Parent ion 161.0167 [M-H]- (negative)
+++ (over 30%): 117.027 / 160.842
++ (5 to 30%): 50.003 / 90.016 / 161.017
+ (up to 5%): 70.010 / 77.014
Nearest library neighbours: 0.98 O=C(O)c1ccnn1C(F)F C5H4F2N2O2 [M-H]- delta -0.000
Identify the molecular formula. C5H4F2N2O2
MS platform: Orbitrap ID-X
Which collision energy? 15% (normalized)
